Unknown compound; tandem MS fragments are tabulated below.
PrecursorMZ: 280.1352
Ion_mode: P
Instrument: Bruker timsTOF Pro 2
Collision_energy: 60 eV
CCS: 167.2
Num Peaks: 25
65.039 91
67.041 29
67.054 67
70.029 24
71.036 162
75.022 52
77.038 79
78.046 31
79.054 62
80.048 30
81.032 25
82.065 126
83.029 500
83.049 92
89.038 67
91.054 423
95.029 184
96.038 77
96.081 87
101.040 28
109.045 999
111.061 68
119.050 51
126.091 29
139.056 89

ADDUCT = [M+H]+
NEUTRAL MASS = 279.1271
PRECURSOR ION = C15H19FNO3+
FRAGMENTS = 109.045 C7H6F+; 95.029 C6H4F+; 91.054 C7H7+; 83.029 C5H4F+; 71.036 C3H5NO+
DIAGNOSTIC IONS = 109.045 = fluorobenzyl, 77.038 = phenyl
FORMULA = C15H18FNO3
RDBE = 7
GROUPS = amide, benzene ring, aryl fluoride
SMILES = Cc1ccc(F)c(OCC(=O)N2CC3(CCOC3)C2)c1
